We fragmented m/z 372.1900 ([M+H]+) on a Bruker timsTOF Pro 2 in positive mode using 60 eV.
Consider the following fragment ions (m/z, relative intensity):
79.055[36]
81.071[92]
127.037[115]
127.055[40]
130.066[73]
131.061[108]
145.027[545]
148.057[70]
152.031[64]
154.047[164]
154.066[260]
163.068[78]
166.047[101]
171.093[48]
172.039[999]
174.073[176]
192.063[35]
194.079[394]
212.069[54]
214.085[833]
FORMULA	C18H24F3N3O2
SMILES	O=C(NC1CCC(O)CC1)NC1CCN(c2ccccc2C(F)(F)F)C1
